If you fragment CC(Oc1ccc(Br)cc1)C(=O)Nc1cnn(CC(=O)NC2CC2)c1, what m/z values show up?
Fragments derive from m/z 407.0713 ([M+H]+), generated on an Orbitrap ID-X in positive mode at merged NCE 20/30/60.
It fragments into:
strong (over 30%) at m/z 68.0494 70.0650 95.0603 120.0569 122.0711 123.0552 150.0661 198.9752 322.0185 407.0707.
medium (5 to 30%) at m/z 58.0651 151.0739 170.9804 181.1083 207.1240 236.1267.
